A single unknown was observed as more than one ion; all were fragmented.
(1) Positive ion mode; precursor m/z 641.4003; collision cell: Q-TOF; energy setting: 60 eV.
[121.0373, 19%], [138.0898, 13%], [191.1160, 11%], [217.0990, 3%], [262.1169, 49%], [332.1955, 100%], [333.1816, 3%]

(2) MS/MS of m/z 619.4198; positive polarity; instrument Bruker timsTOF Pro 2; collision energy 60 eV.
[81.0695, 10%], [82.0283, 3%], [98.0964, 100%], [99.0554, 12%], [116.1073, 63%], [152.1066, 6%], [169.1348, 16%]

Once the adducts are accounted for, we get 309.2055 from 641.4003 as [2M+Na]+, 309.2063 from 619.4198 as [2M+H]+.
formula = C16H27N3O3
fragments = from the [2M+Na]+ precursor, 332.1955 C16H27N3NaO3+; 262.1169 C11H17N3NaO3+; 191.1160 C9H16N2NaO+; 138.0898 C6H13NNaO+; 121.0373 C4H6N2NaO+
smiles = OC1CCCCC1NC(=O)NCc1cc(C(CC)CC)no1
